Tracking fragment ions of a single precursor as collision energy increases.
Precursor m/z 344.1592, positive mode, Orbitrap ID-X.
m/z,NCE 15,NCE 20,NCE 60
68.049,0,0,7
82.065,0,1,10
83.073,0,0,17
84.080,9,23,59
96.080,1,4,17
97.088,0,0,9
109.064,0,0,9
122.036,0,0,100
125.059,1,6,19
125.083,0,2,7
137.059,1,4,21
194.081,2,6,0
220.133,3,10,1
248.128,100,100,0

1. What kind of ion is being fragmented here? [M+H]+
2. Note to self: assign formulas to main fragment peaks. 248.128 C14H18NO3+; 137.059 C8H9O2+; 125.059 C7H9O2+; 96.080 C6H10N+; 84.080 C5H10N+; 83.073 C5H9N+
3. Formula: C18H21N3O4
4. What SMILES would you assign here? COc1ccccc1OCC(=O)N1CCCC(Oc2ncccn2)C1
